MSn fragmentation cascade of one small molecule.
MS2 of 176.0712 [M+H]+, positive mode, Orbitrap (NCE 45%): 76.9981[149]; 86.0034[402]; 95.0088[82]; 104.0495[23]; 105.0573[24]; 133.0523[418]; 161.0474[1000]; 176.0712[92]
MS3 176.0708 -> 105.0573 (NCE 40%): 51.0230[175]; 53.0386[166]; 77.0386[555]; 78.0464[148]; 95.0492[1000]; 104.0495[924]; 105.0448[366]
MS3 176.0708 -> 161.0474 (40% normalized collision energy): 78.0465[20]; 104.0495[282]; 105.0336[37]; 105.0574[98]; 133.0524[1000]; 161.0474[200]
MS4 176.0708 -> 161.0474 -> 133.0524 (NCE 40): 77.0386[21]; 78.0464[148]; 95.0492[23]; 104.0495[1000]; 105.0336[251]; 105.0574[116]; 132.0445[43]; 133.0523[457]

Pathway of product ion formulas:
C10H10NO2+ -(CH3)-> C9H7NO2+ -(CO)-> C8H7NO+
{"formula": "C10H9NO2", "class": "Isoquinolones and derivatives", "name": "4-methoxy-2h-isoquinolin-1-one", "smiles": "COc1c[nH]c(=O)c2ccccc12"}
